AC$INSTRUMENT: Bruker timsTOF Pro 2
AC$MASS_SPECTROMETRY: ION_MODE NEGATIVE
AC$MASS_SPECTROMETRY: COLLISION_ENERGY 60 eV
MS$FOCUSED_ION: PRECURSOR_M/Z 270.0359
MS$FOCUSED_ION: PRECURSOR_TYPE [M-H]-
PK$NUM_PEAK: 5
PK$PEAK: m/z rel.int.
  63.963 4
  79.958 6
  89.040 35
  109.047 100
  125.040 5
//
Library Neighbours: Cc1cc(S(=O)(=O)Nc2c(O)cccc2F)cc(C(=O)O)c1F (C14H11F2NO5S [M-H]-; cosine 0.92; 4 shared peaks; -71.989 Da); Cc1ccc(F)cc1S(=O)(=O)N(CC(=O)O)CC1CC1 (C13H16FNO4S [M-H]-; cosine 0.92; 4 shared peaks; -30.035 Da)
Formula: C10H10FN3O3S
Precursor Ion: C10H9FN3O3S-
Fragments: 109.047 C7H6F-, 79.958 O3S-, 63.963 O2S-
Groups: sulfonamide; benzene ring; aryl fluoride
Smiles: Cc1cc(F)ccc1S(=O)(=O)Nc1nonc1C
